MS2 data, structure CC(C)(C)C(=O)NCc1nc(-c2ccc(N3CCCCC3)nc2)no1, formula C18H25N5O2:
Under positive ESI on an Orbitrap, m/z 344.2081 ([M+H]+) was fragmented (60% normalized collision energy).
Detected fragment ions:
m/z,I(rel)
41.0384,2
57.0696,7
69.0696,8
120.0554,6
132.0554,53
147.0664,3
158.0711,5
186.1026,25
188.1182,100
201.1136,4
203.1295,4
204.1133,5
